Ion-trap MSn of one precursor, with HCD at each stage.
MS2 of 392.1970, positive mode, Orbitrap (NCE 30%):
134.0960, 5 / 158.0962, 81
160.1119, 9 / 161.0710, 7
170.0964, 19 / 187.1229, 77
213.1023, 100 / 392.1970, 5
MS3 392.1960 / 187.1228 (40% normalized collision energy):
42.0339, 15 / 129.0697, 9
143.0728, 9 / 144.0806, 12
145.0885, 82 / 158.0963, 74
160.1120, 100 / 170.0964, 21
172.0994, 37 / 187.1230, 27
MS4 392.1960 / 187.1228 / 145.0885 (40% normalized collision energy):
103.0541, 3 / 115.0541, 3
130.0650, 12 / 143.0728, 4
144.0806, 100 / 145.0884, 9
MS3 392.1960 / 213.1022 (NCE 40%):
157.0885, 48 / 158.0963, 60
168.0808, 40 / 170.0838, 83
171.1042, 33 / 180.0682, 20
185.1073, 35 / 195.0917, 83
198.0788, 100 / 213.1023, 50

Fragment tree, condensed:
C23H26N3O3+, minus C11H11NO3 gives C12H15N2+, minus C2H4N gives C10H11N+
C23H26N3O3+, minus C10H13NO2 gives C13H13N2O+
Which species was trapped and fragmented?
[M+H]+
Composition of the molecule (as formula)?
C23H25N3O3
Annotated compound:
ETHYL 2-(4-{[(1-METHYL-1,3,4,6-TETRAHYDRO-5H-AZEPINO[5,4,3-CD]INDOL-5-YL)CARBONYL]AMINO}PHENYL)ACETATE
Which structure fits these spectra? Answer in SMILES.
O(CC)C(=O)Cc1ccc(NC(=O)N2CCc3cn(C)c4cccc(c34)C2)cc1
